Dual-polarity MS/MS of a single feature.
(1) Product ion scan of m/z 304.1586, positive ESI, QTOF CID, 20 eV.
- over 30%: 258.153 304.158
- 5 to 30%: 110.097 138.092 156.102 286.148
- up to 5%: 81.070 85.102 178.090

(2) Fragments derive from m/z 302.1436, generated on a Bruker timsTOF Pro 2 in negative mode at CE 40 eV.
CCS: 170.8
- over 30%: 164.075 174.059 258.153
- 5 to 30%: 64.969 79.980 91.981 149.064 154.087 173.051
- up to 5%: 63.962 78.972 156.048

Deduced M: 303.1513 from 304.1586 as [M+H]+; 303.1509 from 302.1436 as [M-H]-.
1. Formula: C14H25NO4S
2. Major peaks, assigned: from the [M+H]+ precursor, 286.148 C14H24NO3S+, 258.153 C13H24NO2S+, 156.102 C8H14NO2+, 138.092 C8H12NO+, 110.097 C7H12N+
3. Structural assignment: C1CC2N(S(=O)(=O)CCC(C)(C)C)CCC2(C(=O)O)C1
